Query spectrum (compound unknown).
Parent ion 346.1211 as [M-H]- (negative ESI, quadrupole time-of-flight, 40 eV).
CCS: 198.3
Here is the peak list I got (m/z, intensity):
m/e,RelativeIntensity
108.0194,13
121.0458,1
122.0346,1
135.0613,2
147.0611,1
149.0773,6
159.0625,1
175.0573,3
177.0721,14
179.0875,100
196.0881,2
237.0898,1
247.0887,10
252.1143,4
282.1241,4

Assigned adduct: [M-H]-. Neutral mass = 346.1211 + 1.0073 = 347.1284 Da.
Mass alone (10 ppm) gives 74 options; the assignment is C17H18FN3O4, error +0.7 ppm, RDBE 10.
Observed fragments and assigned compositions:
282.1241 C16H16N3O2-, loss of CHFO2
252.1143 C15H14N3O-, loss of C2H3FO3
179.0875 C11H12FO-, loss of C6H5N3O3
177.0721 C11H10FO-, loss of C6H7N3O3
149.0773 C10H10F-, loss of C7H7N3O4
108.0194 C4H2N3O-, loss of C13H15FO3
Fragments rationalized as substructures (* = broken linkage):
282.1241 *Cn1ccc(NC(=O)C2(c3cccc(*)c3)CCOCC2)n1
179.0875 *C1(c2cccc(F)c2)CCOCC1
177.0721 *C1(c2cccc(F)c2)CCOCC1
108.0194 *C(=O)Nc1ccn(*)n1
Candidate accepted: c1ccc(F)cc1C1(C(=O)Nc2ccn(CC(=O)O)n2)CCOCC1, C17H18FN3O4.
